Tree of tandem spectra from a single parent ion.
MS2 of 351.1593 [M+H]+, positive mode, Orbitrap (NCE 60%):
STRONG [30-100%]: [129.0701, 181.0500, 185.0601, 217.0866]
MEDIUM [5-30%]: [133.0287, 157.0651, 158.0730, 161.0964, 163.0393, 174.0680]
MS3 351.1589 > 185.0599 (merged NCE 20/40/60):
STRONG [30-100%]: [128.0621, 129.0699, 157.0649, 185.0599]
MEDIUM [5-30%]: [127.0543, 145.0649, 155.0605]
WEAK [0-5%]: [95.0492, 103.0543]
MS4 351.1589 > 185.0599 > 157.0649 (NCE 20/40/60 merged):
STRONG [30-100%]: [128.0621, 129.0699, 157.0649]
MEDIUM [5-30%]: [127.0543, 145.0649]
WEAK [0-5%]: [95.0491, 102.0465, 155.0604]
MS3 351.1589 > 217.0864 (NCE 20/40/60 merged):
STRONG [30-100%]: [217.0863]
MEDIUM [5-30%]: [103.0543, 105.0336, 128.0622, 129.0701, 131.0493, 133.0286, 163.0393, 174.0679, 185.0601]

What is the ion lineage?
C22H23O4+ -(C10H14O2)-> C12H9O2+ -(CO)-> C11H9O+
C22H23O4+ -(C9H10O)-> C13H13O3+
Q: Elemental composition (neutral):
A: C22H22O4
Q: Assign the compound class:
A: Organoheterocyclic compounds > Benzopyrans > 1-benzopyrans
Q: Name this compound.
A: Millepachine
Q: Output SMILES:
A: COc1ccc(C=CC(=O)c2ccc(OC)c3c2OC(C)(C)C=C3)cc1
